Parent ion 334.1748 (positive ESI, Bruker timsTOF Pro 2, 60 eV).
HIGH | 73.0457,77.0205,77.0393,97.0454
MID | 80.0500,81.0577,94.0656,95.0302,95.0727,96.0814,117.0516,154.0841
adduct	[M+H]+
neutral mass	333.1664
formula	C15H22F3N3O2
fragments	96.0814 C6H10N+, 77.0205 C3H3F2+, 73.0457 C4H6F+
smiles	Cc1noc(C)c1C(C)CNC(=O)N1CC(C)(CC(F)(F)F)C1
